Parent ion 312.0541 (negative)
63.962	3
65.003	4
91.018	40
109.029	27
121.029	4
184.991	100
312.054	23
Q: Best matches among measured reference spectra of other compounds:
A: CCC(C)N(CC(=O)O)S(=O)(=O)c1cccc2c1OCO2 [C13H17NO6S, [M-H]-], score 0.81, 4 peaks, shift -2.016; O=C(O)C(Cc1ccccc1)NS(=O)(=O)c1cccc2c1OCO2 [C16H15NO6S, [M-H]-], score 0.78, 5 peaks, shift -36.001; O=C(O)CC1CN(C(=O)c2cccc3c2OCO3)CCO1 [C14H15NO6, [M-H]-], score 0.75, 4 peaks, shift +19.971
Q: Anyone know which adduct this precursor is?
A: [M-H]-
Q: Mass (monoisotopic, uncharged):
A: 313.0620
Q: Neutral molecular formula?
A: C13H15NO6S
Q: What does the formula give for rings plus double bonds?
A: 7
Q: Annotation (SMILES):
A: CC1CCC(C(=O)O)N1S(=O)(=O)c1ccc2c(c1)OCO2
Q: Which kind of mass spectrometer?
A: Orbitrap ID-X
Q: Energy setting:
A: stepped or merged NCE 20/30/60
